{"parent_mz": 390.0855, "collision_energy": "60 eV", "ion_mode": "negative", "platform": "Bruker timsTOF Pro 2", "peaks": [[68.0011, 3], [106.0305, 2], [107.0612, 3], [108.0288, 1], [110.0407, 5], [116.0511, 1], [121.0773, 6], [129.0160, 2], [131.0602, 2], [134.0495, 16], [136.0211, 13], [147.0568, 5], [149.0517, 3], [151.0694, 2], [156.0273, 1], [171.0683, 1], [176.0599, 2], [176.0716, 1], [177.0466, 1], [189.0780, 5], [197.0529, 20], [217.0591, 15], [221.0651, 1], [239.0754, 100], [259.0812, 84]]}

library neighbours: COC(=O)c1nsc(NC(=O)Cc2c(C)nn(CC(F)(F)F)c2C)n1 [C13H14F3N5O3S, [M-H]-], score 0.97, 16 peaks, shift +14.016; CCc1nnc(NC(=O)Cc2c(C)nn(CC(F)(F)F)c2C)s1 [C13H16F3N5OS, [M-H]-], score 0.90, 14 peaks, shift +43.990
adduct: [M-H]-
formula: C14H16F3N5O3S
precursor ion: C14H15F3N5O3S-
fragments: 217.0591 C9H8F3N2O-, 197.0529 C9H7F2N2O-, 121.0773 C7H9N2-
smiles: CCOC(=O)c1nnc(NC(=O)Cc2c(C)nn(CC(F)(F)F)c2C)s1
